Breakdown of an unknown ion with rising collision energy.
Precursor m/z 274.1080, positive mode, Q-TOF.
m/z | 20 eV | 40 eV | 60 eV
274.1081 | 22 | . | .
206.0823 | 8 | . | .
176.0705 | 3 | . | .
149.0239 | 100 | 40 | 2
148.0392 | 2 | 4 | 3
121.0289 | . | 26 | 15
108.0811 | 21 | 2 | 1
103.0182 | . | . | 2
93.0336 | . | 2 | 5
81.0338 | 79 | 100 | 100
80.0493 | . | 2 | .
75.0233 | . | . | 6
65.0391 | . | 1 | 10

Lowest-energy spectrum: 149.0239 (C8H5O3+) on top. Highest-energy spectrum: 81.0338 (C5H5O+) on top.
Question: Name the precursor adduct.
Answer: [M+H]+
Question: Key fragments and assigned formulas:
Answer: 149.0239 C8H5O3+; 121.0289 C7H5O2+; 108.0811 C7H10N+; 81.0338 C5H5O+; 65.0391 C5H5+
Question: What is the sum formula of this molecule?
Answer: C15H15NO4
Question: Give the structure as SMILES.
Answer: CCN(Cc1ccoc1)C(=O)c1cccc(C(=O)O)c1
